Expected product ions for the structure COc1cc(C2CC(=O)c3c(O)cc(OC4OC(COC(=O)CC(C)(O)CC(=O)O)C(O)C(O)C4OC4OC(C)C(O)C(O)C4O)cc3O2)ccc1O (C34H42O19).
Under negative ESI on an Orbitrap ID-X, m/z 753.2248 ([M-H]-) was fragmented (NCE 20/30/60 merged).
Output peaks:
301.0703: 100
164.0118: 70
151.0039: 60
286.0473: 39
242.0579: 35
125.0245: 24
199.0400: 23
201.0192: 23
174.0324: 21
134.0375: 21
57.0343: 19
257.0812: 17
609.1816: 14
215.0348: 13
101.0241: 12
258.0525: 11
